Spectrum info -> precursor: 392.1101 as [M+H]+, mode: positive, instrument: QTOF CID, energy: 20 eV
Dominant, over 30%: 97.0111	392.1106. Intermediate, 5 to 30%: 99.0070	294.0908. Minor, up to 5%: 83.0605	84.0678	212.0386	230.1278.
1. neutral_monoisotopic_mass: 391.1024
2. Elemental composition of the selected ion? C18H22N3O3S2+
3. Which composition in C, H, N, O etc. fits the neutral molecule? C18H21N3O3S2
4. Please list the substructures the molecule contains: lactam, tertiary amine, sulfonamide, benzene ring, piperazine, thiophene
5. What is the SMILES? O=C1NCCc2ccc(S(=O)(=O)N3CCN(Cc4cccs4)CC3)cc21
6. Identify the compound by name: 7-({4-[(thiophen-2-yl)methyl]piperazin-1-yl}sulfonyl)-1,2,3,4-tetrahydroisoquinolin-1-one
